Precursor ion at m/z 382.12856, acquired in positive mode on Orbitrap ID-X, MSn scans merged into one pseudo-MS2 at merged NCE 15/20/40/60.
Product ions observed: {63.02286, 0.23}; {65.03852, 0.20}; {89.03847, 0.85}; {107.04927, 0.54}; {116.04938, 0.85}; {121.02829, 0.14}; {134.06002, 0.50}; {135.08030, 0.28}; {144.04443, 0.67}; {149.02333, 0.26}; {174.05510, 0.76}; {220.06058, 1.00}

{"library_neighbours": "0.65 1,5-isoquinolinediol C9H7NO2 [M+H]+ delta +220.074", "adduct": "[M+H]+", "neutral_mass": "381.1212", "formula": "C21H19NO6", "fragments": "220.06058 C11H10NO4+, 116.04938 C8H6N+, 89.03847 C7H5+", "smiles": "COc1cccc2cc(C(=O)Nc3ccc(C(=O)OC(C)C)cc3)c(=O)oc12", "name": "isopropyl 4-{[(8-methoxy-2-oxo-2H-chromen-3-yl)carbonyl]amino}benzoate"}
